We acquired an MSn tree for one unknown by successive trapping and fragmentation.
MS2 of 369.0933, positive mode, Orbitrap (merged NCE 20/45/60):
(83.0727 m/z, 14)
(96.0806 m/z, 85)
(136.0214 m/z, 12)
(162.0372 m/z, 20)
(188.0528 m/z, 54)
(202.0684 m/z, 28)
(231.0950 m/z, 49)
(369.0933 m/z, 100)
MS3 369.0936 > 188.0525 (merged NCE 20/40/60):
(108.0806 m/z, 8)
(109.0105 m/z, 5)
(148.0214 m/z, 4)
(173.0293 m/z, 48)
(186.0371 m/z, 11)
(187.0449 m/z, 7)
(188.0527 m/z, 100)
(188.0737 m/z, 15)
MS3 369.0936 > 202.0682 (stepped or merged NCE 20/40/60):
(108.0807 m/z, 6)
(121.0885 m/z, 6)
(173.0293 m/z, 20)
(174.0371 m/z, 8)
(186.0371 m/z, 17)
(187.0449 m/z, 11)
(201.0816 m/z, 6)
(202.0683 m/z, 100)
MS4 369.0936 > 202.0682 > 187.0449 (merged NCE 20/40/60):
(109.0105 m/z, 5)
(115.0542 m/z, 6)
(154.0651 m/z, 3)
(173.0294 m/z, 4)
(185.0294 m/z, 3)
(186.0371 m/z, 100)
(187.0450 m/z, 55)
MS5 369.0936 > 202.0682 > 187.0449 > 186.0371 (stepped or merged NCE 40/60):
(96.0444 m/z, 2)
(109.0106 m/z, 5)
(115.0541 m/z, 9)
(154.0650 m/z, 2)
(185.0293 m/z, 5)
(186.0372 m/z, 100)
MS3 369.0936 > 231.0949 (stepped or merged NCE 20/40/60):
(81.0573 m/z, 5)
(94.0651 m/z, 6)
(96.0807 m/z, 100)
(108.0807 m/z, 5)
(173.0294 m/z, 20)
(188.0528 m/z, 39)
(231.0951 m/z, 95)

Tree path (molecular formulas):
C16H21N2O4S2+ -(C5H11NO4S)-> C11H10NS+
C16H21N2O4S2+ -(C4H9NO4S)-> C12H12NS+ -(CH3)-> C11H9NS+ -(H)-> C11H8NS+
C16H21N2O4S2+ -(C3H6O4S)-> C13H15N2S+
Adduct	[M+H]+
Formula	C16H20N2O4S2
Smiles	O=C(O)CS(=O)(=O)CCN1CCC(c2nc3ccccc3s2)CC1
